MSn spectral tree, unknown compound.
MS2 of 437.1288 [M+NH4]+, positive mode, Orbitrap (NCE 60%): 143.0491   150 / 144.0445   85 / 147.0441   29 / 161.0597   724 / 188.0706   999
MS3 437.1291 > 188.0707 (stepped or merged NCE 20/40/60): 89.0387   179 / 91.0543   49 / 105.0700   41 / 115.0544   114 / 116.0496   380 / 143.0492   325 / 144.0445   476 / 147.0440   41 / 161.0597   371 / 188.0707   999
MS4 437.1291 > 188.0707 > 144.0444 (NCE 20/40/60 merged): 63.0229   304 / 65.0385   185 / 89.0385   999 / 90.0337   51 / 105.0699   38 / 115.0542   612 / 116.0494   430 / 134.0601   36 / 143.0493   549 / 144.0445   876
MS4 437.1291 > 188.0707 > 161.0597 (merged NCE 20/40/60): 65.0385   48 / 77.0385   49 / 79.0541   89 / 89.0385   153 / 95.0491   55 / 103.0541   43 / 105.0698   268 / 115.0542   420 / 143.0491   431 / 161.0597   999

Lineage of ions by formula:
C19H22FN4O5S+ -(C8H12FN3O3S)-> C11H10NO2+ -(C2H4O)-> C9H6NO+
C19H22FN4O5S+ -(C8H12FN3O3S)-> C11H10NO2+ -(CHN)-> C10H9O2+
formula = C19H18FN3O5S
smiles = Cc1ccc2c(c1)C(=O)N(C(C)C(=O)Nc1ccc(F)c(NS(C)(=O)=O)c1)C2=O
